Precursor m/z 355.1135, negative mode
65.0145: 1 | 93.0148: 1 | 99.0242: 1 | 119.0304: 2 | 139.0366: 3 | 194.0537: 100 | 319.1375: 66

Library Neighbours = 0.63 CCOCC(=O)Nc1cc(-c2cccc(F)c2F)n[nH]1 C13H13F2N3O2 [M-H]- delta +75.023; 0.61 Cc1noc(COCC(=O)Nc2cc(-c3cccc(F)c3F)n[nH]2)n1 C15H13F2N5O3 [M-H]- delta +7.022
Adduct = [M+Cl]-
Formula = C16H18F2N4O
Precursor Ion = C16H18ClF2N4O-
Smiles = O=C(CCC1CCNC1)Nc1cc(-c2cc(F)cc(F)c2)[nH]n1
Instrument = Orbitrap ID-X, MSn scans merged into one pseudo-MS2
Collision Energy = merged NCE 15/20/40/60
